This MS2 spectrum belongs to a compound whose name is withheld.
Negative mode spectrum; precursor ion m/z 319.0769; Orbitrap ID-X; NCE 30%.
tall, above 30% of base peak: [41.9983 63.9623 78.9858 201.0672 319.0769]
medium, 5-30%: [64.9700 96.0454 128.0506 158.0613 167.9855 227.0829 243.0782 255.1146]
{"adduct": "[M-H]-", "fragments": "255.1146 C15H15N2O2-, 201.0672 C11H9N2O2-, 78.9858 CH3O2S-, 63.9623 O2S-, 41.9983 CNO-", "diagnostic_ions": "41.9983 = cyanate", "formula": "C15H16N2O4S", "rdbe": "9", "smiles": "COc1ccc2nccc(C(=O)NC3CCS(=O)(=O)C3)c2c1"}
